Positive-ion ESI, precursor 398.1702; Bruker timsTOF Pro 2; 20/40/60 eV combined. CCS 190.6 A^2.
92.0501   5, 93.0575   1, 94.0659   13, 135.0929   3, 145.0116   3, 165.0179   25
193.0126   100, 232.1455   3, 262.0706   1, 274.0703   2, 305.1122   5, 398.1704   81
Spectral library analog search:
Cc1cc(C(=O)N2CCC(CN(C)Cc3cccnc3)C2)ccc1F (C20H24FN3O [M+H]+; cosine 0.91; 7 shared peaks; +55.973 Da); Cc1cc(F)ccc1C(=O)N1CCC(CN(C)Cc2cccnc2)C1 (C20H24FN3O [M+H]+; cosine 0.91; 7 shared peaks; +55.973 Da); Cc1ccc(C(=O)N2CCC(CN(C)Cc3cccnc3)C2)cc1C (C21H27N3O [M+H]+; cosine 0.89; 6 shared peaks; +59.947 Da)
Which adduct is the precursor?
[M+H]+
Which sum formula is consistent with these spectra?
C22H24FN3OS
Fragmentation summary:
305.1122 C16H18FN2OS+, 232.1455 C13H18N3O+, 193.0126 C10H6FOS+, 165.0179 C9H6FS+
Proposed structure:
Cc1c(C(=O)N2CCC(CN(C)Cc3cccnc3)C2)sc2cccc(F)c12
Record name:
{[1-(4-fluoro-3-methyl-1-benzothiophene-2-carbonyl)pyrrolidin-3-yl]methyl}(methyl)[(pyridin-3-yl)methyl]amine
